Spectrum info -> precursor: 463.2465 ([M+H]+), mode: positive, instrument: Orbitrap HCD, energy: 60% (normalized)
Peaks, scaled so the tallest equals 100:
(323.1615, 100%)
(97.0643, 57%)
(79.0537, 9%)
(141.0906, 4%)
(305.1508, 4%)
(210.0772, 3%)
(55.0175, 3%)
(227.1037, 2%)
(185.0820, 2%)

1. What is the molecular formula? C25H30N6O3
2. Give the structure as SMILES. Nc1ccc(-c2nc(N3CC4CCC(C3)O4)c3cnn(C4CCC5(CC4)OCCO5)c3n2)cc1
